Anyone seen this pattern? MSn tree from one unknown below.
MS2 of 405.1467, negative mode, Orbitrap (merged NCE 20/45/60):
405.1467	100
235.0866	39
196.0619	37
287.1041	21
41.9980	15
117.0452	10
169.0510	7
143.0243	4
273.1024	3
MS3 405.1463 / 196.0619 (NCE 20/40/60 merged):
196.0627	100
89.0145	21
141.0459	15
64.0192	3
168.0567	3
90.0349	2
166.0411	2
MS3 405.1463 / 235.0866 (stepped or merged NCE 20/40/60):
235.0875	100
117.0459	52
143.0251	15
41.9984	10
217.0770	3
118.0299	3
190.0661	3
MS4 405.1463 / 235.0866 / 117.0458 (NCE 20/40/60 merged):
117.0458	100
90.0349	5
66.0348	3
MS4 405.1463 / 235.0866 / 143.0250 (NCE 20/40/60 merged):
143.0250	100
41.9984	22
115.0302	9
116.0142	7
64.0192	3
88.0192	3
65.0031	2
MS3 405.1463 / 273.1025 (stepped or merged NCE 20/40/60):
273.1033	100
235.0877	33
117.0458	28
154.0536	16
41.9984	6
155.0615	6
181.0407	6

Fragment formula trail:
C24H17N6O-, minus C14H11NO gives C10H6N5-
Question: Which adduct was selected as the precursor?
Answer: [M-H]-
Question: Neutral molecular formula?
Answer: C24H18N6O
Question: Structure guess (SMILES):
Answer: Cc1ccccc1C(=O)Nc1ccc(-c2ccc3nnc(-c4ccccn4)n3n2)cc1
